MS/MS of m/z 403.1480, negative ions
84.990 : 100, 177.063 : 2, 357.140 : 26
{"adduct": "[M+HCOO]-", "candidate_formulas": "C13H20F2N8S (-0.5 ppm), C11H22F3N6O2P (+1.1 ppm), C17H21F3N2O3 (-1.8 ppm), C12H27N2O8P (-2.0 ppm); 76 CHNOPSFCl formulas within 10 ppm", "formula": "C17H21F3N2O3", "fragments": "357.140 C17H20F3N2O3-, 84.990 CF3O-", "smiles": "C1CC(NC(=O)c2cccc(OC(F)(F)F)c2)C(N2CCC(O)C2)C1", "name": "N-[(1R,2S)-2-(3-hydroxypyrrolidin-1-yl)cyclopentyl]-3-(trifluoromethoxy)benzamide", "instrument": "Bruker timsTOF Pro 2", "collision_energy": "40 eV", "ccs": "190.8"}
